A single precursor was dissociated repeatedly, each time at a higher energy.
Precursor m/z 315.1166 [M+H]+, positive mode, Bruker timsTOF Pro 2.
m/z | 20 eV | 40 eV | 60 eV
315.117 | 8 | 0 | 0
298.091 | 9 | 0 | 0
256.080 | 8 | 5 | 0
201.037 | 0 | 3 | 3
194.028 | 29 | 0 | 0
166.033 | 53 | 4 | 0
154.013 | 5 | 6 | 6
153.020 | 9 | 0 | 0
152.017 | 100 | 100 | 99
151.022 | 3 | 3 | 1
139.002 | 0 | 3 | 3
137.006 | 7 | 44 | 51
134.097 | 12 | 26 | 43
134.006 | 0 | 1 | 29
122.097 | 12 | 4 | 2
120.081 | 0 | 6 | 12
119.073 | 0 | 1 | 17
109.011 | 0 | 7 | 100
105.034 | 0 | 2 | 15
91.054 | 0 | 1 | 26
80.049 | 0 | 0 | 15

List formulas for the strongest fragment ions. 194.028 C9H8NO2S+, 166.033 C8H8NOS+, 137.006 C7H5OS+, 134.006 C7H4NS+, 122.097 C8H12N+, 120.081 C8H10N+, 119.073 C8H9N+, 109.011 C6H5S+. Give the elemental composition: C17H18N2O2S. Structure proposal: Cc1cccc(N(C)C(=O)c2ccccc2SCC(N)=O)c1.
